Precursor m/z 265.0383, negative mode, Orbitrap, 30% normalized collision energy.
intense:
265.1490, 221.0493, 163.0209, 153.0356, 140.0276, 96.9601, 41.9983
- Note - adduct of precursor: [M-H]-
- Formulas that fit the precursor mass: C11H11N2O4P (-0.3 ppm), C12H11ClN2O3 (-0.9 ppm), C6H12ClN6O2P (+3.0 ppm); 21 CHNOPSFCl formulas within 5 ppm
- What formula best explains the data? C12H11ClN2O3
